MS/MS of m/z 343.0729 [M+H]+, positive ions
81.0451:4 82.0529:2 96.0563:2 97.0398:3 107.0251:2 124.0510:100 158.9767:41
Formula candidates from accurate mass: C11H19ClN2O6S (+1.1 ppm), C14H16Cl2N4O2 (+1.7 ppm), C12H11F5N2O4 (+5.0 ppm); 118 CHNOPSFCl formulas within 10 ppm. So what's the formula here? C14H16Cl2N4O2. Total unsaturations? 8. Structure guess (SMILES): Cn1cc(NC(=O)N(CCO)Cc2ccc(Cl)c(Cl)c2)cn1. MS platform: Bruker timsTOF Pro 2. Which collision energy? 40 eV. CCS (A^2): 186.1.
